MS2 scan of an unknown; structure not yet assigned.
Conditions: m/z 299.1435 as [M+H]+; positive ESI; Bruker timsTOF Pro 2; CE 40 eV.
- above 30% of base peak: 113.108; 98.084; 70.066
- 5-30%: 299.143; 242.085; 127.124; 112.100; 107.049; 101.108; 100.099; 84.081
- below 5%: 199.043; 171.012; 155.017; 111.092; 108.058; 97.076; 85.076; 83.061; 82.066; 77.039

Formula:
C14H22N2O3S
Propose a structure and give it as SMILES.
COc1cccc(S(=O)(=O)CCN2CCN(C)CC2)c1
